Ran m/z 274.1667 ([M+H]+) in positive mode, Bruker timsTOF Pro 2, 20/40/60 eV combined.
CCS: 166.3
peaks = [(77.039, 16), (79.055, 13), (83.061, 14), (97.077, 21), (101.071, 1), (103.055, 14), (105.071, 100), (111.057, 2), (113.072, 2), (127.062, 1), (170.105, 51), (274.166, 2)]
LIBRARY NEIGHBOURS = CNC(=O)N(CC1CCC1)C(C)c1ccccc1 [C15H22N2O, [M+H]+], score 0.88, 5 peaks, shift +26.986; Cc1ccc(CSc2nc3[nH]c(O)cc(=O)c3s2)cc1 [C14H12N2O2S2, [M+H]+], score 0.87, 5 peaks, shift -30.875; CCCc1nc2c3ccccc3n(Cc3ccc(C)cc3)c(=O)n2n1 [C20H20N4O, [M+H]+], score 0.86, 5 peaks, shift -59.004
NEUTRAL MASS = 273.1590
FORMULA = C14H19N5O
PRECURSOR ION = C14H20N5O+
GROUPS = amide, tertiary amine, benzene ring
SMILES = CC(c1ccccc1)N(C)Cc1cn(CC(N)=O)nn1
